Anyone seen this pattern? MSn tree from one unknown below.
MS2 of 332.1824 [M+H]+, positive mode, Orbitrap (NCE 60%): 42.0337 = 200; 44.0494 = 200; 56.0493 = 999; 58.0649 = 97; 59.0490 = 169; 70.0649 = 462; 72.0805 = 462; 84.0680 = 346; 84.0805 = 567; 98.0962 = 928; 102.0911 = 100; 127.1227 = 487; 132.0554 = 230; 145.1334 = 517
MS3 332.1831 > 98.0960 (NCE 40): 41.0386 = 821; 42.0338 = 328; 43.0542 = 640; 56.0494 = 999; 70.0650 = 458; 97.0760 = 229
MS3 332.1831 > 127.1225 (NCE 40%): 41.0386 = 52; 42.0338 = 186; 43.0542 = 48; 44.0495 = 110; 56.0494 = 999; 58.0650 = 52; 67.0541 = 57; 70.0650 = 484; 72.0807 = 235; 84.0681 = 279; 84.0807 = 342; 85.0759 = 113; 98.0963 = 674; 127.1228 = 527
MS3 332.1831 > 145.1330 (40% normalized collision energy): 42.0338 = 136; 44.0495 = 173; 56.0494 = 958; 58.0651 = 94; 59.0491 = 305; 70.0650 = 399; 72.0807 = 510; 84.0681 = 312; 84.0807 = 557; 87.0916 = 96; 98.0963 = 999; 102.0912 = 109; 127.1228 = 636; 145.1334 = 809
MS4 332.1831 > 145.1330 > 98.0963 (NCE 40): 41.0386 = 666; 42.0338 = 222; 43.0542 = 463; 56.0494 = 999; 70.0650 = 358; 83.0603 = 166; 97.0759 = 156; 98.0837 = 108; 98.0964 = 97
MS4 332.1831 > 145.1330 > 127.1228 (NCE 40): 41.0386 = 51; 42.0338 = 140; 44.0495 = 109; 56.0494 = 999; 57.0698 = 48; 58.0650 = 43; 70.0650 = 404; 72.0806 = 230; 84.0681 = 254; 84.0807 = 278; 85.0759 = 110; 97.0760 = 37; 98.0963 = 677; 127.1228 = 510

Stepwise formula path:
C15H22N7O2+ -(C9H10N6O2)-> C6H12N+
C15H22N7O2+ -(C8H7N5O2)-> C7H15N2+
C15H22N7O2+ -(C8H5N5O)-> C7H17N2O+ -(CH5NO)-> C6H12N+
C15H22N7O2+ -(C8H5N5O)-> C7H17N2O+ -(H2O)-> C7H15N2+
1. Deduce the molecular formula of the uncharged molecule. C15H21N7O2
2. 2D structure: O=C(Nc1ccc(-n2cnnn2)cc1)N1CCN(CC(C)O)CC1
